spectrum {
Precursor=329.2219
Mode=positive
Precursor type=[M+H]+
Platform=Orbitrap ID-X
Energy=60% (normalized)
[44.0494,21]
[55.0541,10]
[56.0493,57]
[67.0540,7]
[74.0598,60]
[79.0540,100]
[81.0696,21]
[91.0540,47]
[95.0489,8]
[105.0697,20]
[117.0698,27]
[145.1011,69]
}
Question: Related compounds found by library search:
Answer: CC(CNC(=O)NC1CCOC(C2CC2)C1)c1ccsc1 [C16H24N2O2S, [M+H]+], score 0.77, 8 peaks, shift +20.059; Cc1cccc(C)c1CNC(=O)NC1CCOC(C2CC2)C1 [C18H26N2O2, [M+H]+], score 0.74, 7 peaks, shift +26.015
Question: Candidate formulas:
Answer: C17H32ClF3 (+0.5 ppm), C20H28N2O2 (-1.4 ppm), C17H29FN2O3 (-4.9 ppm); 11 CHNOPSFCl formulas within 5 ppm
Question: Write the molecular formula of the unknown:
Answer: C20H28N2O2
Question: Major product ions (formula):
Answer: 145.1011 C11H13+; 117.0698 C9H9+; 91.0540 C7H7+; 81.0696 C6H9+; 79.0540 C6H7+; 74.0598 C3H8NO+; 56.0493 C3H6N+; 44.0494 C2H6N+
Question: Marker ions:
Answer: 91.0540 = benzyl/tropylium
Question: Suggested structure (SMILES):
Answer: CC1(C)CC(NC(=O)NC2CCOC(C3CC3)C2)c2ccccc21
